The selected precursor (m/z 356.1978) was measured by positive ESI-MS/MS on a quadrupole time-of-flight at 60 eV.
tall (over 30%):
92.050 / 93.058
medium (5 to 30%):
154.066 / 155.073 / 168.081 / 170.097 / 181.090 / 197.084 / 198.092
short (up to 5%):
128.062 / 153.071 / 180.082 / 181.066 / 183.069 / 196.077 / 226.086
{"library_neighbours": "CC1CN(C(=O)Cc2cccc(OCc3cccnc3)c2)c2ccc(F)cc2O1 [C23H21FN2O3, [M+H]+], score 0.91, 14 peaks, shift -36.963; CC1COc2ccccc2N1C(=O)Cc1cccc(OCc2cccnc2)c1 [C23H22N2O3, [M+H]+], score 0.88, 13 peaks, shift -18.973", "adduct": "[M+H]+", "formula": "C20H25N3O3", "precursor_ion": "C20H26N3O3+", "fragments": "198.092 C13H12NO+; 197.084 C13H11NO+; 170.097 C12H12N+; 93.058 C6H7N+; 92.050 C6H6N+", "groups": "amide; benzene ring; pyridine", "name": "N-ethyl-N-methyl-2-(2-{3-[(pyridin-3-yl)methoxy]phenyl}acetamido)propanamide", "smiles": "CCN(C)C(=O)C(C)NC(=O)Cc1cccc(OCc2cccnc2)c1"}
